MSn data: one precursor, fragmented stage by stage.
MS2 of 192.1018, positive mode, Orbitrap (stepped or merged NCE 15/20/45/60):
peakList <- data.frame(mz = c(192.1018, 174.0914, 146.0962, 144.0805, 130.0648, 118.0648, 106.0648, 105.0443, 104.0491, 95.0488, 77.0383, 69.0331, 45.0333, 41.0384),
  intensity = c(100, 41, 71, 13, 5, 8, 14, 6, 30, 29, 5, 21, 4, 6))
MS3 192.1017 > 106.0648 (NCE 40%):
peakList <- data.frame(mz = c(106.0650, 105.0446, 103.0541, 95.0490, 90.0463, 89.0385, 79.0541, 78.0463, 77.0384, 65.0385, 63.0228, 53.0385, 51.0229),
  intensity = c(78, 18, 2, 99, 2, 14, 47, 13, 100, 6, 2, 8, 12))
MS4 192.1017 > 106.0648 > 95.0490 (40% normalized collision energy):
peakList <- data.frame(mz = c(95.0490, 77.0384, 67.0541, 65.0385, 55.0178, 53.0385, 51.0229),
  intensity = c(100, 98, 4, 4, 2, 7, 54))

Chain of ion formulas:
C11H14NO2+ -(C4H6O2)-> C7H8N+
{"adduct": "[M+H]+", "formula": "C11H13NO2", "smiles": "O=C(O)C1CCN(c2ccccc2)C1", "name": "1-Phenylpyrrolidine-3-carboxylic acid"}
